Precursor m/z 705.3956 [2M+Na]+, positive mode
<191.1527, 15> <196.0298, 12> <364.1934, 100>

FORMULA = C16H25F2N5O
SMILES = C1CCCCC1N1CCN(C(=O)Nc2ccn(CC(F)F)n2)CC1
INSTRUMENT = Bruker timsTOF Pro 2
COLLISION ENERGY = stepped 20/40/60 eV
CCS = 278.6
